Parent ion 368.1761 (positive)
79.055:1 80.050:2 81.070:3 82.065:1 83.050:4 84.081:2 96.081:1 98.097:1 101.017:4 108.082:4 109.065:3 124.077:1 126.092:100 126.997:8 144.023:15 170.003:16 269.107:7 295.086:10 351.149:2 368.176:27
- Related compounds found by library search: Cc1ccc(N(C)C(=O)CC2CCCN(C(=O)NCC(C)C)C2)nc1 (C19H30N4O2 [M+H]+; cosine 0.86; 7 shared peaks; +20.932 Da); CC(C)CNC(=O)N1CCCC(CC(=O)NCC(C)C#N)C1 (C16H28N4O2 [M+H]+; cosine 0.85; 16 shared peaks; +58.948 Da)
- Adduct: [M+H]+
- Elemental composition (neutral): C16H25N5O3S
- MS2 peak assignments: 170.003 C5H4N3O2S+, 144.023 C4H6N3OS+, 126.092 C7H12NO+
- Identity: 3-{[(5-carbamoyl-1,3-thiazol-2-yl)carbamoyl]methyl}-N-(2-methylpropyl)piperidine-1-carboxamide
- Translate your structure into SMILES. CC(C)CNC(=O)N1CCCC(CC(=O)Nc2ncc(C(N)=O)s2)C1
- Which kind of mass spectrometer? Bruker timsTOF Pro 2
- Which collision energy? 20/40/60 eV combined
- Collision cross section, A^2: 190.6
